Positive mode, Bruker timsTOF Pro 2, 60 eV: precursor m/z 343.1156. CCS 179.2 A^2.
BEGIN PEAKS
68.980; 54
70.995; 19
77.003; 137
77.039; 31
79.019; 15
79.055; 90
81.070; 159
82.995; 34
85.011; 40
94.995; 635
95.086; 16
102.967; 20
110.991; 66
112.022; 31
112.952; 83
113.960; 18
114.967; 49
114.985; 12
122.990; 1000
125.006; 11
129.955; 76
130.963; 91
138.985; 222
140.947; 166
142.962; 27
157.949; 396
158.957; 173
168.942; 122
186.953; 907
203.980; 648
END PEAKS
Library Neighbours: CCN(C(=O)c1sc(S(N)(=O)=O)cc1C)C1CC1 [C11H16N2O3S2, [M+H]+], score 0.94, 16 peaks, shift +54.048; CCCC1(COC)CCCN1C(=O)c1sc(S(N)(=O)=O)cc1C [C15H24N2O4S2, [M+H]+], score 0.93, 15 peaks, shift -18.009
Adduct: [M+H]+
Candidate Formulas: C8H11F5N10 (-1.5 ppm), C13H16F2N6OS (+2.6 ppm), C15H22N2O3S2 (+3.3 ppm), C14H19ClN4O4 (-3.4 ppm), C13H11FN10O (-5.3 ppm); 83 CHNOPSFCl formulas within 10 ppm
Formula: C15H22N2O3S2
Smiles: Cc1cc(S(N)(=O)=O)sc1C(=O)N1CCCC2CCCCC21
